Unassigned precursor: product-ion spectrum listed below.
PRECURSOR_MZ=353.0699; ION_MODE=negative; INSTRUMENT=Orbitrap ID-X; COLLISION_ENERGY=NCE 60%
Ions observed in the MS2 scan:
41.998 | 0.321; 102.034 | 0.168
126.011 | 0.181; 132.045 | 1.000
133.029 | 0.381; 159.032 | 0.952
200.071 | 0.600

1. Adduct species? [M-H]-
2. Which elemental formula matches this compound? C19H15ClN2O3
3. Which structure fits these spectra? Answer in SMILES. O=C(Nc1cccc(Cl)c1)c1oc2ccccc2c1NC(=O)C1CC1
